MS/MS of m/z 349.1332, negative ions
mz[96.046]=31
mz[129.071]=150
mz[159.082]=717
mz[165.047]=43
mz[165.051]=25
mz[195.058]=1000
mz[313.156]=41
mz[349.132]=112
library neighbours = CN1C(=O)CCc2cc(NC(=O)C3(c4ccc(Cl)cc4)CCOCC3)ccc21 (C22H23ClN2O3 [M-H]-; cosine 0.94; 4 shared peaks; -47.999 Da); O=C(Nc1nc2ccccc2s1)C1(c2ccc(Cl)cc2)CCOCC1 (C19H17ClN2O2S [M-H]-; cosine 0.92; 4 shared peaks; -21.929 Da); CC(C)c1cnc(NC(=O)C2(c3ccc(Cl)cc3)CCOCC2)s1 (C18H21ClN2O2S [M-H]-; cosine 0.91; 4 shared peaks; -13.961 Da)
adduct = [M-H]-
formula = C18H23ClN2O3
fragments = 195.058 C11H12ClO-, 159.082 C11H11O-, 129.071 C10H9-
groups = amide; lactam; benzene ring; aryl chloride
smiles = O=C1CCCC(C(=O)NCC2(c3ccc(Cl)cc3)CCOCC2)N1
instrument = Bruker timsTOF Pro 2
collision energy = 40 eV
ccs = 185.6
